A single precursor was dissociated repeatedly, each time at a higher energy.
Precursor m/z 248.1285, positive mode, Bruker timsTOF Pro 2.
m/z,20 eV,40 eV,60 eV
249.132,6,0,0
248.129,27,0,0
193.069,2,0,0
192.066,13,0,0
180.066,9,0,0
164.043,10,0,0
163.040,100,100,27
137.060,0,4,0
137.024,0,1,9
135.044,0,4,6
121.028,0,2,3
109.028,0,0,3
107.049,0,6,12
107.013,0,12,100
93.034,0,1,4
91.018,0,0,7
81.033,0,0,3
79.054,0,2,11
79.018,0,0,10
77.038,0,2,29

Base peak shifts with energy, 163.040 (C9H7O3+) first, then 107.013 (C6H3O2+) at the top of the ramp.
ADDUCT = [M+H]+
FORMULA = C14H17NO3
SMILES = c1ccc(C(=O)N2CCC2(C)C)c2c1OCCO2
NAME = 1-(2,3-dihydro-1,4-benzodioxine-5-carbonyl)-2,2-dimethylazetidine
